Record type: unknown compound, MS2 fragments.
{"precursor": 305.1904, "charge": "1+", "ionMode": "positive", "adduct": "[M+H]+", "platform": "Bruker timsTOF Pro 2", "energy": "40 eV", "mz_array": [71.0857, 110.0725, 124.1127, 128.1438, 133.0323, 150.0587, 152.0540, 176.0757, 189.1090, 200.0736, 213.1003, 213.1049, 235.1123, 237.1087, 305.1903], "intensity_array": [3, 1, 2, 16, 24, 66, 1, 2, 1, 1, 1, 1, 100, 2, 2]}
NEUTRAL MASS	304.1821
PRECURSOR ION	C14H29N2O3S+
FRAGMENTS	235.1123 C9H19N2O3S+; 150.0587 C5H12NO2S+; 133.0323 C5H9O2S+
FORMULA	C14H28N2O3S
RDBE	2
GROUPS	amide; tertiary amine
SMILES	CCN(CC(=O)NCC1CCS(=O)(=O)C1)C(C)C(C)C
